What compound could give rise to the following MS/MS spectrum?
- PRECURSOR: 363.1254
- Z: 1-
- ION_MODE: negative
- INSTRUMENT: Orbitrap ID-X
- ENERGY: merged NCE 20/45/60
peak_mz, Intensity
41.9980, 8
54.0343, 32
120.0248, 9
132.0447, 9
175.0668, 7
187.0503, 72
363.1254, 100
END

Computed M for [M-H]-: 363.1254 + 1.0073 = 364.1327
Of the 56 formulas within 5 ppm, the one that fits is C20H17FN4O2 (-2.4 ppm, RDBE 14).
Reading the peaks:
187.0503 C10H7N2O2-, loss of C10H9FN2
175.0668 C10H8FN2-, loss of C10H8N2O2
132.0447 C8H6NO-, loss of C12H10FN3O
54.0343 C3H4N-, loss of C17H12FN3O2
41.9980 CNO-, loss of C19H16FN3O; cyanate
Product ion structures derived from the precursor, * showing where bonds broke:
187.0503 *C(=O)Nc1ccc2c(c1)C(=O)NCC2
175.0668 *c1cc(-c2ccc(F)cc2)nn1C
Everything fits Cn1nc(-c2ccc(F)cc2)cc1C(=O)Nc1ccc2c(c1)C(=O)NCC2, a C20H17FN4O2 molecule.
